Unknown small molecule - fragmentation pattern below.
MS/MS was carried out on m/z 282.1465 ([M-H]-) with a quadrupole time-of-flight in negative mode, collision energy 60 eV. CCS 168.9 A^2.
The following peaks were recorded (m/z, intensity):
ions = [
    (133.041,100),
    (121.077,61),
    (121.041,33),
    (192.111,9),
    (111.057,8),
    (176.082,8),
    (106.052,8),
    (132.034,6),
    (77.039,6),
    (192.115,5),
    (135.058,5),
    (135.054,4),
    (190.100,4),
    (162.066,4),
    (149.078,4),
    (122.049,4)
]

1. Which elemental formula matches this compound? C13H21N3O4
2. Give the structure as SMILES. CN(CC(O)CO)C(=O)c1c[nH]nc1C1CCOCC1
